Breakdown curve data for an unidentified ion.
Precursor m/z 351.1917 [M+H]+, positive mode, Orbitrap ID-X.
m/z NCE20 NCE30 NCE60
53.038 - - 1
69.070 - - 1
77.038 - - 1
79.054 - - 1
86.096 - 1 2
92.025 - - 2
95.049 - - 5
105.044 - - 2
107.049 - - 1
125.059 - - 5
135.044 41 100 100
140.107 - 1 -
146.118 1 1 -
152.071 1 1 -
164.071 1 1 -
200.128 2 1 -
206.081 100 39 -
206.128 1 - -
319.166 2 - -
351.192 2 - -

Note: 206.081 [C11H12NO3+] is the top peak at low CE, replaced by 135.044 [C8H7O2+] once the energy is high.
1. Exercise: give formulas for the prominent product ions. 206.081 C11H12NO3+; 135.044 C8H7O2+
2. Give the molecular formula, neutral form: C18H26N2O5
3. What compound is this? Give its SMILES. COC(=O)C(CC(C)C)NC(=O)CCNC(=O)c1ccc(OC)cc1
